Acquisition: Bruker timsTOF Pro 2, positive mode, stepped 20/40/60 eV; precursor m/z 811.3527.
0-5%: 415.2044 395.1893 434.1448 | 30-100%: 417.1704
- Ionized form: [2M+Na]+
- Which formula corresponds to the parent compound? C22H23FN4O2
